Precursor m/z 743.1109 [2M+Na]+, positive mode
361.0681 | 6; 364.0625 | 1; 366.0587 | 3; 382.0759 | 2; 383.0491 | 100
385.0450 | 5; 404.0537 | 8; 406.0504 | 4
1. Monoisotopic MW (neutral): 360.0602
2. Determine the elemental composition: C17H16N2O3S2
3. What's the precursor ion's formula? C34H32N4NaO6S4+
4. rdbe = 11
5. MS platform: Bruker timsTOF Pro 2
6. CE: 40 eV
7. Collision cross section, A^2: 257.3
